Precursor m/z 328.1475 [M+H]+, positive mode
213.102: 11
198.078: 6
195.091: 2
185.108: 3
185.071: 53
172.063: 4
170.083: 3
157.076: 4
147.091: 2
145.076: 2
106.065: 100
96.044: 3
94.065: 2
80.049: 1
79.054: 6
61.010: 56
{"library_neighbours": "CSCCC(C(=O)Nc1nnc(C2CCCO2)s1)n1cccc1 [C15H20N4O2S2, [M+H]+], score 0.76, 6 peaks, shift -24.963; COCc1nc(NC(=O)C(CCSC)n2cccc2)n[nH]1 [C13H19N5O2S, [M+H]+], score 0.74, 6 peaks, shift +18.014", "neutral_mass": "327.1405", "candidate_formulas": "C17H23ClFNO2 (+0.3 ppm), C18H21N3OS (-0.9 ppm), C15H19F2N3O3 (+2.4 ppm), C13H21F4N3S (+3.0 ppm), C19H22NO2P (+4.3 ppm); 18 CHNOPSFCl formulas within 5 ppm", "formula": "C18H21N3OS", "smiles": "CSCCC(C(=O)Nc1ccc2c(ccn2C)c1)n1cccc1", "instrument": "Orbitrap ID-X", "collision_energy": "60% (normalized)"}
